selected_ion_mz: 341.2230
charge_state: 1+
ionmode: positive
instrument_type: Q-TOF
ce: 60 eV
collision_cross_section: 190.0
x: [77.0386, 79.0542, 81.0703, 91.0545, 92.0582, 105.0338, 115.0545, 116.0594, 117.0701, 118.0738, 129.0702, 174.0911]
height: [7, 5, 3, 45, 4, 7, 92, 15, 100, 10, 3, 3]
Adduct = [M+H]+
Neutral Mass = 340.2151
Fragments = 174.0911 C11H12NO+; 105.0338 C7H5O+; 91.0545 C7H7+; 79.0542 C6H7+; 77.0386 C6H5+
Formula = C21H28N2O2
Groups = secondary amine; benzene ring
Smiles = CCc1nc(C(C)NC2CCCC3OCCC23)oc1-c1ccccc1
Name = N-[1-(4-ethyl-5-phenyl-1,3-oxazol-2-yl)ethyl]-octahydro-1-benzofuran-4-amine
